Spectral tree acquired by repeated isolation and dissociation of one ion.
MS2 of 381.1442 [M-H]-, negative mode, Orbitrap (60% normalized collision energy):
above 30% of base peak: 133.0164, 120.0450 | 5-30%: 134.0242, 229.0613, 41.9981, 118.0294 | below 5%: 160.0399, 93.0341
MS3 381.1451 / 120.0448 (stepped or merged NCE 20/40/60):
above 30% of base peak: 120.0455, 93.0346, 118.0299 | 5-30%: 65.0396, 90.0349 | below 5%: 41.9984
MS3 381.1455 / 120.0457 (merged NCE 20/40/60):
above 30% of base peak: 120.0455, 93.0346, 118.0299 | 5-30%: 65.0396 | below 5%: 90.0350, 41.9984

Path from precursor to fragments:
C21H21N2O5-, minus C14H15NO4 gives C7H6NO-
C21H21N2O5-, minus C14H15NO4 gives C7H6NO-
- Candidate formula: C21H22N2O5
- Propose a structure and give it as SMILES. COc1ccccc1CN(CC1CCCO1)C(=O)c1cccc2[nH]c(=O)oc12
